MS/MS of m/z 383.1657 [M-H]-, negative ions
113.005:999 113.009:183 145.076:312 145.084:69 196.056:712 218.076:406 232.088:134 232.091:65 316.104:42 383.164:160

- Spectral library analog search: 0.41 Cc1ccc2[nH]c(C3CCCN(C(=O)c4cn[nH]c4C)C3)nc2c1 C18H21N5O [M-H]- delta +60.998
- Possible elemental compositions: C19H24N6OS (-0.7 ppm), C13H23F3N6O4 (-0.8 ppm), C20H30Cl2N2O (-1.4 ppm), C24H21FN4 (-5.3 ppm), C11H22F6N6O2 (+5.6 ppm); 87 CHNOPSFCl formulas within 10 ppm
- Neutral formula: C19H24N6OS
- What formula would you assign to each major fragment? 232.091 C12H14N3S-; 218.076 C11H12N3S-; 196.056 C8H10N3OS-
- How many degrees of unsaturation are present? 11
- Connectivity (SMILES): Cc1ccc(C)cc1-n1c(C)nnc1SCC(=O)NCCCn1cccn1
- MS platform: Bruker timsTOF Pro 2
- Energy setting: 20/40/60 eV combined
- Collision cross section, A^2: 190.4
